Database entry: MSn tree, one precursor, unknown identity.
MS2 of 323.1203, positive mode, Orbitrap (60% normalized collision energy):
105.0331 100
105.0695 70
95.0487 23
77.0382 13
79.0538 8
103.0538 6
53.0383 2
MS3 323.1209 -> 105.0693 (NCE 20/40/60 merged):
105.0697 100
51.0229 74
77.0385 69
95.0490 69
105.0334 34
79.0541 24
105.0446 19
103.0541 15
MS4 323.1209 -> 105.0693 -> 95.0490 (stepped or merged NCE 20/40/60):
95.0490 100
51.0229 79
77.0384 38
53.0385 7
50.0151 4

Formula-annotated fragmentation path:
C19H19N2OS+ -(C11H10N2OS)-> C8H9+
Precursor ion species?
[M+H]+
Proposed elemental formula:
C19H18N2OS
Any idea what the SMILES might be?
Cc1csc(=NC(=O)c2ccccc2)n1CCc1ccccc1
